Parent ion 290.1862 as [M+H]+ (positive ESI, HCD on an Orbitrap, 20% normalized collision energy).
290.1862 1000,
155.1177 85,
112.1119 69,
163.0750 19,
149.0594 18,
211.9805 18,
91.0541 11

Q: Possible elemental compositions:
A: C16H23N3O2 (-0.4 ppm), C11H24ClN7 (+2.6 ppm), C9H23N9S (-2.7 ppm), C13H24FN3O3 (-4.3 ppm); 6 CHNOPSFCl formulas within 5 ppm
Q: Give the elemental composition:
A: C16H23N3O2
Q: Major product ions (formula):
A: 155.1177 C8H15N2O+; 112.1119 C7H14N+
Q: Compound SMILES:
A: CCN1CCCC1CNC(=O)C(=O)NCc1ccccc1
